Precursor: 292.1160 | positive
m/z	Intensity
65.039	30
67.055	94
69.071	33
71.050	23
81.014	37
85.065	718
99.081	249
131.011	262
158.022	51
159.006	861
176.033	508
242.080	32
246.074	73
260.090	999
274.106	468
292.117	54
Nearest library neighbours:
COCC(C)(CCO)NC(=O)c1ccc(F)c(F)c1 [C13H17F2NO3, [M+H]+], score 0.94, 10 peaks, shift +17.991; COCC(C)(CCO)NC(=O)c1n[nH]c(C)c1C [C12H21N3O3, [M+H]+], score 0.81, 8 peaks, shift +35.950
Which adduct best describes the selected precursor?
[M+H]+
Neutral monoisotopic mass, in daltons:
291.1082
Molecular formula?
C13H16F3NO3
Peak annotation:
260.090 C12H13F3NO2+; 159.006 C7H2F3O+; 85.065 C5H9O+
Elucidated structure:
COCC(C)(CCO)NC(=O)c1cc(F)c(F)cc1F
Which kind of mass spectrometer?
Bruker timsTOF Pro 2
Which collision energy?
stepped 20/40/60 eV
Collision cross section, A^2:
157.6
